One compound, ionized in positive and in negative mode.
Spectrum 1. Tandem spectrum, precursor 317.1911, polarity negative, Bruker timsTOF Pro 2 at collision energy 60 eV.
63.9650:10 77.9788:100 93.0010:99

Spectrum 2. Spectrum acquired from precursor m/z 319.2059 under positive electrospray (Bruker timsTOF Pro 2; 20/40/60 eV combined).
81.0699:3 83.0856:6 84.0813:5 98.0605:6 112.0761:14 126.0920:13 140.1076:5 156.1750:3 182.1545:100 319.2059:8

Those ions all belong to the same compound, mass 318.1984 from 317.1911 as [M-H]-, 318.1986 from 319.2059 as [M+H]+.
- Provide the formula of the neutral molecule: C15H30N2O3S
- MS2 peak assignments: from the [M-H]- precursor, 93.0010 C2H5O2S-; 77.9788 CH2O2S-
- What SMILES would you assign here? CC(C)CCC1CCCCN1C(=O)NC(C)CS(C)(=O)=O
